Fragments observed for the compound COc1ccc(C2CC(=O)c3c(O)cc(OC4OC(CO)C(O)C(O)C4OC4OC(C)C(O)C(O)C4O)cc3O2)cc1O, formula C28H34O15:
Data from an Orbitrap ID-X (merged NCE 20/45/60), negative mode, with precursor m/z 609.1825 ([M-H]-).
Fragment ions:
Mass	Rel. Int.	Annotation
125.0239	0.06	C6H5O3-
134.0369	0.05	C8H6O2-
151.0031	0.15	C7H3O4-
164.0110	0.17	C8H4O4-
174.0315	0.06	C10H6O3-
199.0389	0.05
200.0472	0.03
201.0189	0.06	C11H5O4-
215.0342	0.04	C12H7O4-
241.0484	0.03
242.0576	0.09	C14H10O4-
257.0809	0.04	C15H13O4-
258.0511	0.03	C14H10O5-
283.0598	0.04	C16H11O5-
285.0399	0.02	C15H9O6-
286.0470	0.11	C15H10O6-
301.0704	1.00	C16H13O6-
325.0694	0.03	C18H13O6-
343.0807	0.03	C18H15O7-
609.1805	0.43	C28H33O15-
